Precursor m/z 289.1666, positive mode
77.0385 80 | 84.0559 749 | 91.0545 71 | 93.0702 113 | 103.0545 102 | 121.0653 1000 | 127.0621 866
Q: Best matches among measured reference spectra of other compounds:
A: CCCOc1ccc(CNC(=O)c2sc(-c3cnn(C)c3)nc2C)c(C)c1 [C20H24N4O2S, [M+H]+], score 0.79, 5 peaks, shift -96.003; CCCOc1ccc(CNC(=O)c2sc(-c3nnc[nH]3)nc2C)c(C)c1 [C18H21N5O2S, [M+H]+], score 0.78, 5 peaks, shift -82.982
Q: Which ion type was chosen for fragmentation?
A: [M+H]+
Q: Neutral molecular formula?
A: C15H20N4O2
Q: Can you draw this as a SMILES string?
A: CC(C)Oc1ccc(C(C)NC(=O)c2cnnn2C)cc1
Q: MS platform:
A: Bruker timsTOF Pro 2
Q: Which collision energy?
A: 40 eV
Q: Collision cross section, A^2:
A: 179.8
